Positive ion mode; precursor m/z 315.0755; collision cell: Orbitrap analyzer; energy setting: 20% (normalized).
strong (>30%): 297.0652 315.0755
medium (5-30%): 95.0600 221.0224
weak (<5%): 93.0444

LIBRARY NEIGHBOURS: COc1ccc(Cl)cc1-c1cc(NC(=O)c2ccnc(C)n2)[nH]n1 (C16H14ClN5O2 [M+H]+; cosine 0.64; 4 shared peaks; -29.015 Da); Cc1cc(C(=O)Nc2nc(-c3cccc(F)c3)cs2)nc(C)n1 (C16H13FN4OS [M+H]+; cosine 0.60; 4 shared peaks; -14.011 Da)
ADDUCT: [M+H]+
NEUTRAL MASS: 314.0683
CANDIDATE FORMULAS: C14H11ClN6O (-0.2 ppm), C10H16ClFN2O6 (+0.4 ppm), C9H16FN2O7P (+1.0 ppm), C14H19ClN2S2 (+1.3 ppm), C19H10N2O3 (-2.9 ppm); 38 CHNOPSFCl formulas within 5 ppm
FORMULA: C14H11ClN6O
PRECURSOR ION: C14H12ClN6O+
SMILES: Cc1nccc(C(=O)Nc2ccn(-c3ncccc3Cl)n2)n1
